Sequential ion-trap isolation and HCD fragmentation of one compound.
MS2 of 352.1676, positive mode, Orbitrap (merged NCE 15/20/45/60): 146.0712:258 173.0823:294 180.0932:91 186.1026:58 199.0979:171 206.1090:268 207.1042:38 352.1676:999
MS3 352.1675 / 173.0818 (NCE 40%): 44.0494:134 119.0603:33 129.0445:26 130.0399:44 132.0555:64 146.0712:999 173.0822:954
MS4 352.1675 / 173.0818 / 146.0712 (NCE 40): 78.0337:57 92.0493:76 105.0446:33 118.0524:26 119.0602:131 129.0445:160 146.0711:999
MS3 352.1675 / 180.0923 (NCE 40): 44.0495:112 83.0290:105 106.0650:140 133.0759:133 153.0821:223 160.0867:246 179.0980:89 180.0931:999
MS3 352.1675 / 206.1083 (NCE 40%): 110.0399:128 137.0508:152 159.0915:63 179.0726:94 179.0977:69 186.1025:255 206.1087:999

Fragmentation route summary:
C18H19FN7+, minus C9H10FN3 gives C9H9N4+, minus CHN gives C8H8N3+
C18H19FN7+, minus C9H8N4 gives C9H11FN3+
C18H19FN7+, minus C7H6N4 gives C11H13FN3+
1. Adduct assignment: [M+H]+
2. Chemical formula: C18H18FN7
3. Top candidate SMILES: Fc1c(C2CC2)ncnc1N1CCN(c2ncnc3cnccc23)CC1
